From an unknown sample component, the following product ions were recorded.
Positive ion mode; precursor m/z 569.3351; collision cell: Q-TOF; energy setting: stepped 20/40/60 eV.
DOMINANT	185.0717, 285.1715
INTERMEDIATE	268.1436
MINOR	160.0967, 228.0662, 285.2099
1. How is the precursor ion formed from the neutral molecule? [2M+H]+
2. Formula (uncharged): C16H20N4O
3. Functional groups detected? amide; primary amine; benzene ring; piperidine; pyrazole
4. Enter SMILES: Cc1ccccc1-n1cc(C(=O)N2CCC(N)CC2)cn1
5. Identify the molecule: 1-[1-(2-methylphenyl)-1H-pyrazole-4-carbonyl]piperidin-4-amine
